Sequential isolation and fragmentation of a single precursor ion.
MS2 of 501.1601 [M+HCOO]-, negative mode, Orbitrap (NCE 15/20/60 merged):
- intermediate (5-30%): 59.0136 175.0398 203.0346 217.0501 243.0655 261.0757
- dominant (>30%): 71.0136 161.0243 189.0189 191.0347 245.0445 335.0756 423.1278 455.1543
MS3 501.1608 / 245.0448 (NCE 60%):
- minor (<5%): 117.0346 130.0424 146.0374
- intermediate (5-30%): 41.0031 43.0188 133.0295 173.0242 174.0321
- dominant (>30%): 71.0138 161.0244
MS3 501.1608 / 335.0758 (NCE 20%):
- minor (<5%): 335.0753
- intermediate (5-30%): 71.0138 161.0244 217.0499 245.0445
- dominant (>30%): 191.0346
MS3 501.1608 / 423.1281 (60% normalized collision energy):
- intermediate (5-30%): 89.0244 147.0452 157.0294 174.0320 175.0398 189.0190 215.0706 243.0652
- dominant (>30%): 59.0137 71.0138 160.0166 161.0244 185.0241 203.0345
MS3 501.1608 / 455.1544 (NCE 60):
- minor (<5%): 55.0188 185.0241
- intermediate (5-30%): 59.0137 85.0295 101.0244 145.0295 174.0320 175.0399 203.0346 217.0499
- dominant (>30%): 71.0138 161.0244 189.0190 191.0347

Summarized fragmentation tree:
C22H29O13-, minus C9H20O8 gives C13H9O5-
C22H29O13-, minus C6H14O5 gives C16H15O8-
C22H29O13-, minus C2H6O3 gives C20H23O10-
C22H29O13-, minus CH2O2 gives C21H27O11-
1. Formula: C21H28O11
2. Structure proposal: O=c1ccc2cc(C(OC3OC(CO)C(O)C(O)C3O)C(O)C(C)(C)O)c(OC)cc2o1
